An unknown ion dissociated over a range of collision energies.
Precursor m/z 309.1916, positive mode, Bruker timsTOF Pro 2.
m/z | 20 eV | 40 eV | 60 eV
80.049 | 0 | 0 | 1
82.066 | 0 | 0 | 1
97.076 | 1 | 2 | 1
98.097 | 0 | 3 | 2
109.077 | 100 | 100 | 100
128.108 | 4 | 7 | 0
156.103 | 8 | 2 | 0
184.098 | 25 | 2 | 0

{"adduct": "[M+H]+", "formula": "C15H24N4O3", "smiles": "COC1CCCCN(CC(=O)NCc2cnn(C)c2C)C1=O"}
